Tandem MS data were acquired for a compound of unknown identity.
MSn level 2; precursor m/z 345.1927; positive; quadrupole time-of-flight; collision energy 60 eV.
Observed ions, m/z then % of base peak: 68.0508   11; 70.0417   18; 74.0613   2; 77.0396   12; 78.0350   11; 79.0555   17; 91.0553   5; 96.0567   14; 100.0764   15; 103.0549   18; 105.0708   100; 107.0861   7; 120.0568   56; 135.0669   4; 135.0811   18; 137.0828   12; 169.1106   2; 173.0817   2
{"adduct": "[M+H]+", "formula": "C18H24N4O3", "smiles": "COC1CC(c2ncn[nH]2)N(C(=O)CCOc2ccc(C)cc2C)C1"}
